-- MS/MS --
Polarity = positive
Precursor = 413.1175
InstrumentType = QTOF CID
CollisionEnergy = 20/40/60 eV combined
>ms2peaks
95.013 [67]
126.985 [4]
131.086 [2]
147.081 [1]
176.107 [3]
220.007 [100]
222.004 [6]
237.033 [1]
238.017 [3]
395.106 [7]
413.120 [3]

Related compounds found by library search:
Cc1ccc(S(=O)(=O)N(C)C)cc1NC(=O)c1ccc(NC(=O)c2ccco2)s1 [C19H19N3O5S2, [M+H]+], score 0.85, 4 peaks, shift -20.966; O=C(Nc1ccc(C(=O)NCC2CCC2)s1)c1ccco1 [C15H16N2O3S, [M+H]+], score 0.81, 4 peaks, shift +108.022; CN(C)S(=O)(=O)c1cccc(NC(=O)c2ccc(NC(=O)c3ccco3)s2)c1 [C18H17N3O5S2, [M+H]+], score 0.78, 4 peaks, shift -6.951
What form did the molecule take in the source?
[M+H]+
Suggest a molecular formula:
C21H20N2O5S
Which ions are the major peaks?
395.106 C21H19N2O4S+; 220.007 C10H6NO3S+; 95.013 C5H3O2+
Q: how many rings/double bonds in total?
13
Present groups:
carboxylic acid, amide, benzene ring, furan, thiophene
Structure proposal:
Cc1ccc(CC(CNC(=O)c2ccc(NC(=O)c3ccco3)s2)C(=O)O)cc1
